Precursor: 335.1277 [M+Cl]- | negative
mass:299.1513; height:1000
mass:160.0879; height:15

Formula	C16H20N4O2
Fragments	299.1513 C16H19N4O2-
Rdbe	9
Smiles	CC(NC(=O)C1CCN(C)C(=O)C1)c1nc2ccccc2[nH]1
Name	N-[(1S)-1-(1H-1,3-benzodiazol-2-yl)ethyl]-1-methyl-2-oxopiperidine-4-carboxamide
Instrument	Orbitrap ID-X
Collision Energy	NCE 20%
